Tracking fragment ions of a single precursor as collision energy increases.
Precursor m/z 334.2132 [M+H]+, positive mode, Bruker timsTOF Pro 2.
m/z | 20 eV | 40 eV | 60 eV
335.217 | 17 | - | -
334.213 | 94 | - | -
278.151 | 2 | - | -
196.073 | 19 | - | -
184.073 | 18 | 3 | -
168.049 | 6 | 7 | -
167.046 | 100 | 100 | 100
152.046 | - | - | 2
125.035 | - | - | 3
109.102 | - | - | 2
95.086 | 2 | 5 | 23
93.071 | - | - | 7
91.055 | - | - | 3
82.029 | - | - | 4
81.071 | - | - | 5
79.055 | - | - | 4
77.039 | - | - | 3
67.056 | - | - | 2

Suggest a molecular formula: C18H27N3O3. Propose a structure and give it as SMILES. COc1ncnc(OC)c1C(=O)N1CC2(CCCCC2)C1C(C)C. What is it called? 2-(4,6-dimethoxypyrimidine-5-carbonyl)-1-(propan-2-yl)-2-azaspiro[3.5]nonane.
